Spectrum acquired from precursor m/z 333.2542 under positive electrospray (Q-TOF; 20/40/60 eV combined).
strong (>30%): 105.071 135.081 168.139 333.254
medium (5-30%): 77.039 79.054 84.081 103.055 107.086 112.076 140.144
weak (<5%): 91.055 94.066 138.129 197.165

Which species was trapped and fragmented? [M+H]+. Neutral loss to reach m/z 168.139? C10H15NO. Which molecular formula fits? C20H32N2O2. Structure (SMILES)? COc1ccc(C)cc1CN(C)C(=O)C1CCN(CC(C)C)CC1.
